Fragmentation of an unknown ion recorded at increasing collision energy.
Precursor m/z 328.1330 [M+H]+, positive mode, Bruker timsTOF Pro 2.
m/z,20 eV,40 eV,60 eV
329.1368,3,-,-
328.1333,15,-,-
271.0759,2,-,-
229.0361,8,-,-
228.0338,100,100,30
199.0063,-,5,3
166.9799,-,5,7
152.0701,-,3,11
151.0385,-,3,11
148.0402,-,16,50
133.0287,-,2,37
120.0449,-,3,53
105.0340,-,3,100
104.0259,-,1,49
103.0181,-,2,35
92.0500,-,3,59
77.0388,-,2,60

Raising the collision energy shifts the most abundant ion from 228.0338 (C9H10NO4S+) to 105.0340 (C7H5O+).
Fragments: 228.0338 C9H10NO4S+; 148.0402 C8H6NO2+; 133.0287 C8H5O2+; 120.0449 C7H6NO+; 105.0340 C7H5O+; 103.0181 C7H3O+; 92.0500 C6H6N+; 77.0388 C6H5+
Formula: C14H21N3O4S
Smiles: CNS(=O)(=O)c1cc(C(=O)N2CCNC(C)C2)ccc1OC
